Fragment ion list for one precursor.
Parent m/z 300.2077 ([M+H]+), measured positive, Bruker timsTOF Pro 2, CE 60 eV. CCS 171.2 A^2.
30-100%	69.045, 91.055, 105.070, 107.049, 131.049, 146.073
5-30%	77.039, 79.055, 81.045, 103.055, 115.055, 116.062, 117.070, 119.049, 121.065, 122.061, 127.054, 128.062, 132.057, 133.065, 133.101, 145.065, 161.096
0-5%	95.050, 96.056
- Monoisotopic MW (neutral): 299.1998
- Determine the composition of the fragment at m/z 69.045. C3H5N2+
- What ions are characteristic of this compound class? 91.055 = benzyl/tropylium, 77.039 = phenyl
- Based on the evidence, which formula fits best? C18H25N3O
- Molecular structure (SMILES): CC(C)n1cncc1CNC1CC(C)(C)Oc2ccccc21
